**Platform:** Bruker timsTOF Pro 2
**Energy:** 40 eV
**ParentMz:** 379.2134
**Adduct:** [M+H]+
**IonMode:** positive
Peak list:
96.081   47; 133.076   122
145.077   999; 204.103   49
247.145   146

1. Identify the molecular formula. C22H26N4O2
2. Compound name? N-(2-methoxyphenyl)-1-({6-methylimidazo[1,2-a]pyridin-3-yl}methyl)piperidine-4-carboxamide
3. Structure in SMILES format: COc1ccccc1NC(=O)C1CCN(Cc2cnc3ccc(C)cn23)CC1
